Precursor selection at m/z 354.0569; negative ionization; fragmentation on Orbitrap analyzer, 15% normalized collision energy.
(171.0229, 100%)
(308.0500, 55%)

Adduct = [M+HCOO]-
Formula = C13H12FN3O3S
Class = Benzenoids > Benzene and substituted derivatives > Benzenesulfonamides
Groups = sulfonamide; urea; benzene ring; aryl fluoride
Smiles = NS(=O)(=O)c1ccc(NC(=O)Nc2ccc(F)cc2)cc1
